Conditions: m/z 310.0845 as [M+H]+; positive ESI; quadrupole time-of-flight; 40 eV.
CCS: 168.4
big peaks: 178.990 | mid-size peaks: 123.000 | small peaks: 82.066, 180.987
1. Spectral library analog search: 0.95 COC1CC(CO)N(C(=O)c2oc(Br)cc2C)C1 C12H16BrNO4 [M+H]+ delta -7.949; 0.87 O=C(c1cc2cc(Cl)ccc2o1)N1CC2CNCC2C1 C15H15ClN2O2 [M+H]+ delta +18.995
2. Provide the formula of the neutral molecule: C15H16ClNO4
3. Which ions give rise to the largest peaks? 178.990 C9H4ClO2+; 123.000 C7H4Cl+
4. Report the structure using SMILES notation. Clc1c(C(=O)N2CC(OC)CC2CO)oc2ccccc12
